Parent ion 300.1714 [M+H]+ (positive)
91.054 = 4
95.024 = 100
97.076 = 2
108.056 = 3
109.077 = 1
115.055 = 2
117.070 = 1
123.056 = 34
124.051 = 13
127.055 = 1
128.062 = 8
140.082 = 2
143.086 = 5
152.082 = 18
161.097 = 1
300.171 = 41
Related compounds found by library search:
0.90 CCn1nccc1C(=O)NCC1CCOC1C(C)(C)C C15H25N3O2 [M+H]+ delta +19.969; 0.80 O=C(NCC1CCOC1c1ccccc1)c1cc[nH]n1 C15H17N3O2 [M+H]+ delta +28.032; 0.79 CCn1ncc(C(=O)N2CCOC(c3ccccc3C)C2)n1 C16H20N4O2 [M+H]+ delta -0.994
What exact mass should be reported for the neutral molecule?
299.1634
Formula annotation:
C17H21N3O2
Suggested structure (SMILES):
CCn1nccc1C(=O)NCC1CCOC1c1ccccc1
Instrument:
Bruker timsTOF Pro 2
CE:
stepped 20/40/60 eV
CCS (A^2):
172.7
